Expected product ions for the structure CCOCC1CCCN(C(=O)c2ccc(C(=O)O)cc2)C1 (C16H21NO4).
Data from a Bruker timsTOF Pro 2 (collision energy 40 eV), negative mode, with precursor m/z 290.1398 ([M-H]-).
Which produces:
low abundance (0-5%): 83.0483 102.0325 110.0612 246.1520
less abundant (5-30%): 77.0397 112.0778 120.0457
abundant (30-100%): 188.1072
CCS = 180.7
